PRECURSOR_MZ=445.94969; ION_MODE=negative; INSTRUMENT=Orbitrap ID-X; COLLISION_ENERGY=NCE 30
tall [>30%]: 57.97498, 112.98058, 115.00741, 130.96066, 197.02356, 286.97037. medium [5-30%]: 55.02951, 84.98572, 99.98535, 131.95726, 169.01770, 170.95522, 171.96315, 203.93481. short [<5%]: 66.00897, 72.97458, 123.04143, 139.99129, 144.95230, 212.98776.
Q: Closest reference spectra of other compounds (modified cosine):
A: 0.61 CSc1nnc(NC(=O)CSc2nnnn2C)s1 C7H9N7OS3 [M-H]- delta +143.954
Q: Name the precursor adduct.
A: [M-H]-
Q: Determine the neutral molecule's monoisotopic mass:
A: 446.9564
Q: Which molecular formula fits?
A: C13H11Cl2N7OS3
Q: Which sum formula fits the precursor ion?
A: C13H10Cl2N7OS3-
Q: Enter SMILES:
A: Cn1nnnc1SCC(=O)Nc1nnc(SCc2ccc(Cl)c(Cl)c2)s1
Q: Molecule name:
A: N-{5-[(3,4-dichlorobenzyl)sulfanyl]-1,3,4-thiadiazol-2-yl}-2-[(1-methyl-1H-tetrazol-5-yl)sulfanyl]acetamide
